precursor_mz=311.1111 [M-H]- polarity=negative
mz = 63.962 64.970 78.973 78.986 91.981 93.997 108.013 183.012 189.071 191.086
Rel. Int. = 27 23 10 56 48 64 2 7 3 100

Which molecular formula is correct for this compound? C11H24N2O4S2. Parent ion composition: C11H23N2O4S2-. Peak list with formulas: 191.086 C7H15N2O2S-; 189.071 C7H13N2O2S-; 93.997 CH4NO2S-; 91.981 CH2NO2S-; 78.986 CH3O2S-; 78.973 HNO2S-; 64.970 HO2S-; 63.962 O2S-. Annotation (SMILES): CCCCS(=O)(=O)N1CCCCC1CNS(C)(=O)=O. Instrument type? Orbitrap ID-X. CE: NCE 60%.
